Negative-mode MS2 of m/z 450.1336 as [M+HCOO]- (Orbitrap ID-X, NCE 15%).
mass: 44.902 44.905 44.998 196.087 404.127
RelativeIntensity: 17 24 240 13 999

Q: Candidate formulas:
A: C22H20ClN5O (-0.6 ppm), C16H25Cl2F4N3 (-1.9 ppm), C12H20FN9O4S (+2.7 ppm), C17H22F3N3O3S (+4.9 ppm); 73 CHNOPSFCl formulas within 5 ppm
Q: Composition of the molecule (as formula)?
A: C22H20ClN5O
Q: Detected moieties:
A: lactam, tertiary amine, nitrile, benzene ring, piperazine, imidazole, aryl chloride
Q: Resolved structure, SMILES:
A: N#Cc1ccc(Cn2cncc2CN2CCN(c3cccc(Cl)c3)C(=O)C2)cc1
